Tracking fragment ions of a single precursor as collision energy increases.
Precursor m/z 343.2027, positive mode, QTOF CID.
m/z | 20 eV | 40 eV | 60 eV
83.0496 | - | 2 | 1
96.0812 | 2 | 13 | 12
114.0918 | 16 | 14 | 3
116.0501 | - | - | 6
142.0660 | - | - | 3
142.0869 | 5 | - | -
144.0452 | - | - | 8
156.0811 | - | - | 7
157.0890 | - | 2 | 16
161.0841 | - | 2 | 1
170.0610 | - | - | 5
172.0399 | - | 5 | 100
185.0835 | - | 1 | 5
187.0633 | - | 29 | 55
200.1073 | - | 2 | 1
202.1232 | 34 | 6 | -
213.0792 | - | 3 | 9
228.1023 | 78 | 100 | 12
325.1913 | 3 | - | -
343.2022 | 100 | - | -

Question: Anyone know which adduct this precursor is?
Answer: [M+H]+
Question: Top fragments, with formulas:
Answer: 228.1023 C14H14NO2+, 202.1232 C13H16NO+, 187.0633 C11H9NO2+, 157.0890 C11H11N+, 114.0918 C6H12NO+, 96.0812 C6H10N+
Question: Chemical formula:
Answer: C20H26N2O3
Question: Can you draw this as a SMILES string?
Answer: COc1ccc2c(c1)c(C(=O)N(C)C1CCCC1O)c(C)n2C1CC1
